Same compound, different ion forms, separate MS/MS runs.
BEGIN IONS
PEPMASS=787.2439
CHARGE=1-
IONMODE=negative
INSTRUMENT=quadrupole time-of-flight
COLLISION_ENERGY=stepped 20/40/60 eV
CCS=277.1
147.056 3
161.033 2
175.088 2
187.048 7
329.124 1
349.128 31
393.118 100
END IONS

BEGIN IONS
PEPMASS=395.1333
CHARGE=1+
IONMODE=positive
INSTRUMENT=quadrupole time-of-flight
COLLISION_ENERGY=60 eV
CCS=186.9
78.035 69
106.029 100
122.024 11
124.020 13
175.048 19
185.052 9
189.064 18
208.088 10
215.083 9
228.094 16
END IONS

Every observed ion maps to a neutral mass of 394.1256 from 787.2439 as [2M-H]-; 394.1260 from 395.1333 as [M+H]+.
- Identify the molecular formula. C18H17F3N4O3
- Fragmentation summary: from the [2M-H]- precursor, 393.118 C18H16F3N4O3-; 147.056 C8H7N2O-
- Compound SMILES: O=C(O)c1ccc(C(=O)N2CCCN(c3ccc(C(F)(F)F)cn3)CC2)cn1
- Name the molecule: 5-{4-[5-(trifluoromethyl)pyridin-2-yl]-1,4-diazepane-1-carbonyl}pyridine-2-carboxylic acid
